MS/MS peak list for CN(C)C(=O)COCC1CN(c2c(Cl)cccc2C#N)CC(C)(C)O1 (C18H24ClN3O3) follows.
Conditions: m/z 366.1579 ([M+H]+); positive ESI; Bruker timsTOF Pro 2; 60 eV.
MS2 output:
{Mz=155.061 intensity=100 ann=C10H7N2+, Mz=163.006 intensity=84 ann=C8H4ClN2+, Mz=191.037 intensity=37 ann=C10H8ClN2+, Mz=128.050 intensity=31 ann=C9H6N+, Mz=164.020 intensity=31, Mz=165.023 intensity=28 ann=C8H6ClN2+, Mz=156.069 intensity=25 ann=C10H8N2+, Mz=86.061 intensity=18 ann=C4H8NO+}
